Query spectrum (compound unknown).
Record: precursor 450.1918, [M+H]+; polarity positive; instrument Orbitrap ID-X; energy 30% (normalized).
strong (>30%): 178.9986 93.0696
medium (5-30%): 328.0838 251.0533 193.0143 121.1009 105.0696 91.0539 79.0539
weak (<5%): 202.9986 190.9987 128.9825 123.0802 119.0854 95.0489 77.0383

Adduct [M+H]+ -> M = 450.1918 - 1.0073 = 449.1845 Da
We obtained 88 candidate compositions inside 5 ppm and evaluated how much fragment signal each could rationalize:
C27H31NOS2 -0.4 ppm, 100%
C21H30F3NO4S -0.5 ppm, 99%
C20H33Cl2N3O4 -0.6 ppm, 96%
C22H23F4N5O +1.4 ppm, 99%
Fragment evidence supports C27H31NOS2 and C22H23F4N5O equally; accepted formula C27H31NOS2 at -0.4 ppm with RDBE 13.
What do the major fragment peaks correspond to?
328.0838 C18H18NOS2+, loss of C9H14
178.9986 C9H7S2+, loss of C18H25NO
121.1009 C9H13+, loss of C18H19NOS2
105.0696 C8H9+, loss of C19H23NOS2
93.0696 C7H9+, loss of C20H23NOS2
91.0539 C7H7+, loss of C20H25NOS2; benzyl/tropylium
79.0539 C6H7+, loss of C21H25NOS2
Portions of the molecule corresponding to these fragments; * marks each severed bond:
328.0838 *N(CC)Cc1cccc(OCc2cc(-c3ccsc3)cs2)c1
178.9986 *Cc1cc(-c2ccsc2)cs1
121.1009 *CC=CC#CC(C)(C)C
105.0696 *C=CC#CC(C)(C)C
Assigned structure CCN(CC=CC#CC(C)(C)C)Cc1cccc(OCc2cc(-c3ccsc3)cs2)c1; molecular formula C27H31NOS2.
Class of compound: Organoheterocyclic compounds / Bi- and oligothiophenes
